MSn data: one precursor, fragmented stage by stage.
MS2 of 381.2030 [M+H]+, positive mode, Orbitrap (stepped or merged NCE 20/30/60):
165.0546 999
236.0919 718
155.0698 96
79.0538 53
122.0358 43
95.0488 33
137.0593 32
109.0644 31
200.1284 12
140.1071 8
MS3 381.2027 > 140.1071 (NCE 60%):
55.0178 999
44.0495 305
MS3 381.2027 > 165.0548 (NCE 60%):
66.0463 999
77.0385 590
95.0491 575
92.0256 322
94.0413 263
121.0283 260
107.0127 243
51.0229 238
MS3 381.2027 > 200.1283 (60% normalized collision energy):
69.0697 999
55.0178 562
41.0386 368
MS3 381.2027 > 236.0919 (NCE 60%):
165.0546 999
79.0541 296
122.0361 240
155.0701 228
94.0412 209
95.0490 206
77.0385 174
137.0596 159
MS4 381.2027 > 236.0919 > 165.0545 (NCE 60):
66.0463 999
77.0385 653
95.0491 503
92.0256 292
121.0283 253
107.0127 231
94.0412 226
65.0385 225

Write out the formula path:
C19H29N2O6+ -(C11H15NO5)-> C8H14NO+
C19H29N2O6+ -(C10H20N2O3)-> C9H9O3+
C19H29N2O6+ -(C9H11NO3)-> C10H18NO3+
C19H29N2O6+ -(C7H15NO2)-> C12H14NO4+ -(C3H5NO)-> C9H9O3+
Question: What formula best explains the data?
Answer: C19H28N2O6
Question: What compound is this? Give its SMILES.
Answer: COC(=O)C(CC(C)C)NC(=O)CCNC(=O)c1ccc(OC)c(OC)c1
